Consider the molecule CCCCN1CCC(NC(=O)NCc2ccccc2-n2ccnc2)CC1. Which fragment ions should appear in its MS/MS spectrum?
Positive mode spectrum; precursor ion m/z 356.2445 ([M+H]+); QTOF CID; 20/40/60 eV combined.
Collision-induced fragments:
**s (over 30%)** 140.1444 [C9H18N+] 200.0829 [C11H10N3O+] 356.2453 [C20H30N5O+]
**m (5 to 30%)** 98.0972 [C6H12N+] 130.0661 157.0772 [C10H9N2+] 157.1712 [C9H21N2+] 183.1502 [C10H19N2O+]
